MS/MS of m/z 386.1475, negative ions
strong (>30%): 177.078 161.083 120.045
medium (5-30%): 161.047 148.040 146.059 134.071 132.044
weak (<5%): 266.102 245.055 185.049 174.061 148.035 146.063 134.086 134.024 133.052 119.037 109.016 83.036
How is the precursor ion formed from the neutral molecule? [M+HCOO]-
Enter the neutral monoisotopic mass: 341.1488
Neutral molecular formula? C17H19N5O3
Inferred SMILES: CCCc1cc(Oc2ccc(OCC(=O)NC)cc2)n2ncnc2n1
Instrument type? Bruker timsTOF Pro 2
Energy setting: 60 eV
CCS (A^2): 200.2
